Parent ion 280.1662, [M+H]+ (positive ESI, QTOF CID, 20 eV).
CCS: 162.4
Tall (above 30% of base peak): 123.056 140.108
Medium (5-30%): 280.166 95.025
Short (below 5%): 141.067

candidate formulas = C14H21N3O3 (+2.3 ppm), C13H26ClNO3 (-4.3 ppm), C12H18FN7 (-6.6 ppm), C14H21F4N (-7.5 ppm); 11 CHNOPSFCl formulas within 10 ppm
formula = C14H21N3O3
fragments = 140.108 C8H14NO+; 123.056 C6H7N2O+; 95.025 C4H3N2O+
groups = carboxylic acid; amide; piperidine; pyrazole
smiles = CCn1cc(C(=O)N2CCCCC2CCC(=O)O)cn1
